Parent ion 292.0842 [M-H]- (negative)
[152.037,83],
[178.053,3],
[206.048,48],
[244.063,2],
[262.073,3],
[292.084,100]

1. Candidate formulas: C7H13ClFN9O (-0.3 ppm), C9H18F3NO4S (+2.1 ppm), C9H17Cl2N7 (-2.6 ppm), C12H12FN5O3 (-3.2 ppm), C11H20Cl2F3N (-3.5 ppm); 17 CHNOPSFCl formulas within 5 ppm
2. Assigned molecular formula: C12H12FN5O3
3. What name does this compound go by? Islatravir
4. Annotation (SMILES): C#CC1(CO)OC(n2cnc3c(N)nc(F)nc32)CC1O
5. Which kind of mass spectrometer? Orbitrap ID-X
6. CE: NCE 20
